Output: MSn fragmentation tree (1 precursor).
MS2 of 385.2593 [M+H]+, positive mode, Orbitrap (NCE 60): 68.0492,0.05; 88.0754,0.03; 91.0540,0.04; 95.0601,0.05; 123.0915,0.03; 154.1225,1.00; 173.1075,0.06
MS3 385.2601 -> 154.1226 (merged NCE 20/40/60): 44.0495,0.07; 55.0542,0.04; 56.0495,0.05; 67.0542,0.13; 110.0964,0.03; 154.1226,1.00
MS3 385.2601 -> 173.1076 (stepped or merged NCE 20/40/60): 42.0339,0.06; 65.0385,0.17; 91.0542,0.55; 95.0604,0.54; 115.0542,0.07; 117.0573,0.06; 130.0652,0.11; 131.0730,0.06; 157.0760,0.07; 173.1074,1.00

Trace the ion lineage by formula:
C22H33N4O2+ -(C13H17N3O)-> C9H16NO+
C22H33N4O2+ -(C11H20N2O2)-> C11H13N2+
formula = C22H32N4O2
smiles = C1C(c2ccnn2C)=CC2CCC1N2C(=O)CC1(N2CCOCC2)CCCC1
